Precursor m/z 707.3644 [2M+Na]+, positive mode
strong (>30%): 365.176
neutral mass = 342.1867
formula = C16H24F2N4O2
rdbe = 6
instrument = Bruker timsTOF Pro 2
collision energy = 20 eV
ccs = 264.2
